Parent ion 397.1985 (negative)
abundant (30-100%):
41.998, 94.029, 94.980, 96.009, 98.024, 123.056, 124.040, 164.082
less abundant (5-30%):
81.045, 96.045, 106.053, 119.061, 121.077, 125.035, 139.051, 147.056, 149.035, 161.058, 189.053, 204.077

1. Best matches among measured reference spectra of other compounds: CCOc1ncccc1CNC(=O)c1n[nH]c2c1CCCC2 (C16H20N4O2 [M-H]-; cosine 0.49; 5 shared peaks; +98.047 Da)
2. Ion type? [M-H]-
3. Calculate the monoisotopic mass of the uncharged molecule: 398.2066
4. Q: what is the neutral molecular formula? C20H26N6O3
5. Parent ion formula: C20H25N6O3-
6. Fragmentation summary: 164.082 C8H10N3O-, 94.029 C5H4NO-, 41.998 CNO-
7. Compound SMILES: CN1C(=O)CC(C(=O)NCc2cccnc2N2CCOCC2)C1c1nccn1C
8. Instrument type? Orbitrap ID-X
9. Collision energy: NCE 60
